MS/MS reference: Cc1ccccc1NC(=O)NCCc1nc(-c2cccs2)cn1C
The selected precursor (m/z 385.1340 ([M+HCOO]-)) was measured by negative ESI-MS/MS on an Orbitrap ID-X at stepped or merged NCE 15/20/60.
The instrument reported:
intense [30-100%] at m/z 44.9976; 106.0656 [C7H8N-]; 339.1284 [C18H19N4OS-].
moderate [5-30%] at m/z 41.9980 [CNO-]; 149.0714 [C8H9N2O-].
